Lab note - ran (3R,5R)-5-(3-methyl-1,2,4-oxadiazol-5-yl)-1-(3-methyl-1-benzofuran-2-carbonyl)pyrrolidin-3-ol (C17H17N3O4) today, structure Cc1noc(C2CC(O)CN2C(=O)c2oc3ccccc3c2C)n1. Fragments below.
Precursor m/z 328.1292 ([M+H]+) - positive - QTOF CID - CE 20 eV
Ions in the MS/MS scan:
159.045	100	C10H7O2+
196.072	9	C8H10N3O3+
244.097	56	C14H14NO3+
328.130	19	C17H18N3O4+
CCS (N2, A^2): 175.3
